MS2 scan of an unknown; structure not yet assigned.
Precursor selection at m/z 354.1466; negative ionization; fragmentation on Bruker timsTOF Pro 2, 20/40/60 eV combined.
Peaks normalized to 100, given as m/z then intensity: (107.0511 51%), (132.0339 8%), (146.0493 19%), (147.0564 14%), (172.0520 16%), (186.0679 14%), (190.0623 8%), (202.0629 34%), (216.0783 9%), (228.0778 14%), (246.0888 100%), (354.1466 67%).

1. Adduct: [M-H]-
2. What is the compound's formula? C19H21N3O4
3. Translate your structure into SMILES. N(CC(O)COc1cccc(C)c1)C(=O)c1ccc2c(c1)[nH]c(=O)n2C
